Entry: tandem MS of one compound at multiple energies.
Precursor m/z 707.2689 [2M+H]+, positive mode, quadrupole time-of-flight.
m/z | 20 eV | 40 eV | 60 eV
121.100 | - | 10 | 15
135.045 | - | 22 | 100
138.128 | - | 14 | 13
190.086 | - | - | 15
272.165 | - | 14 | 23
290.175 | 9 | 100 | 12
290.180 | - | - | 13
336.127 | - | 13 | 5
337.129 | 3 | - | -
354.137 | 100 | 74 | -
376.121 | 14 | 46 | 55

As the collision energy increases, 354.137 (C17H24NO5S+) gives way to 135.045 (C8H7O2+) as the dominant ion.
{"formula": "C17H23NO5S", "smiles": "O=C(O)c1cccc(CS(=O)(=O)NCC2CCC3(CCCC3)O2)c1", "name": "3-{[({1-oxaspiro[4.4]nonan-2-yl}methyl)sulfamoyl]methyl}benzoic acid"}
